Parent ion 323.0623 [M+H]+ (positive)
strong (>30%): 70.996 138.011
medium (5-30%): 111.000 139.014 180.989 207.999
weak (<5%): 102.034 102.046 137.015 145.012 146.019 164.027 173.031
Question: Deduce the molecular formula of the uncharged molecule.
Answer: C15H15ClN2O2S
Question: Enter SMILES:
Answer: O=C(O)C1CCCN1Cc1csc(-c2ccc(Cl)cc2)n1
Question: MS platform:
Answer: Bruker timsTOF Pro 2
Question: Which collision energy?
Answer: 60 eV
Question: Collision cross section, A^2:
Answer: 173.3
